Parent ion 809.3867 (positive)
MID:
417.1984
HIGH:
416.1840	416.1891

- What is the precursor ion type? [2M+Na]+
- what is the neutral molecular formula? C19H25F2N5O2
- Determine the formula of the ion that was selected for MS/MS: C38H50F4N10NaO4+
- Instrument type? Bruker timsTOF Pro 2
- Energy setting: 20 eV
- CCS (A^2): 286.2
